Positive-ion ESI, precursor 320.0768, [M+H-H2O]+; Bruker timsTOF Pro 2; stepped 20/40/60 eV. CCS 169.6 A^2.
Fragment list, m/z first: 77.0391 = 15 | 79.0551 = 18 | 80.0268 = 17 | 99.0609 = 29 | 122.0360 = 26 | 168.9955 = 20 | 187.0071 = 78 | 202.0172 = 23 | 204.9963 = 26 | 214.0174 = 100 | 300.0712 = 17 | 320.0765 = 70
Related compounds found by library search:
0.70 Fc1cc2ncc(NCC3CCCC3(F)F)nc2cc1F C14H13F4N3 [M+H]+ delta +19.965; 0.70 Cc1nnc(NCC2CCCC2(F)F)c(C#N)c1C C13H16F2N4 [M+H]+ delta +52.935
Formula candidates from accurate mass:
C11H11F4N5O3 (+0.8 ppm), C13H17F2NO5S (+1.6 ppm), C10H17Cl2N7O2 (-5.9 ppm), C12H21ClN3O2PS (+6.0 ppm), C10H19Cl2F2N3O3 (+8.7 ppm); 81 CHNOPSFCl formulas within 10 ppm
From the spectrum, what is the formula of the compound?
C13H17F2NO5S
Best-matching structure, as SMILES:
Cc1oc(C)c(S(=O)(=O)NCC2CCCC2(F)F)c1C(=O)O
